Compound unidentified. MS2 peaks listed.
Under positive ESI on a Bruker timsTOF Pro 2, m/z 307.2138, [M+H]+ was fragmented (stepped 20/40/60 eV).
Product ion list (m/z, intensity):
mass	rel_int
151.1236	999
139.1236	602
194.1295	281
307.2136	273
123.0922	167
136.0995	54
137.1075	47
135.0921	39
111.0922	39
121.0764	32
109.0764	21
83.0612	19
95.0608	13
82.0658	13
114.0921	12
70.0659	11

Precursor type [M+H]+; M(neutral) = 307.2138 - 1.0073 = 306.2065 Da.
We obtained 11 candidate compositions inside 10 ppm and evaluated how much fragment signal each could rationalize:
C9H26N10S +0.9 ppm, 83%
C16H26N4O2 +3.1 ppm, 99%
C9H23FN10O +8.1 ppm, 96%
Top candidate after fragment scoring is C16H26N4O2 at +3.1 ppm with RDBE 6.
Fragment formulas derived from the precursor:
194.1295 C10H16N3O+, loss of C6H11NO
151.1236 C9H15N2+, loss of C7H12N2O2
139.1236 C8H15N2+, loss of C8H12N2O2
137.1075 C8H13N2+, loss of C8H14N2O2
136.0995 C8H12N2+, loss of C8H15N2O2
135.0921 C8H11N2+, loss of C8H16N2O2
123.0922 C7H11N2+, loss of C9H16N2O2
Fragment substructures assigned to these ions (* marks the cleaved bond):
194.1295 *C(=O)NCc1c(CC)nn(C)c1CC
151.1236 *Cc1c(CC)nn(C)c1CC
139.1236 *c1c(CC)nn(C)c1CC
137.1075 *c1c(CC)nn(C)c1CC
The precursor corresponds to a C16H26N4O2 species with structure c1(CC)nn(C)c(CC)c1CNC(=O)NC1CC2CCC1O2.
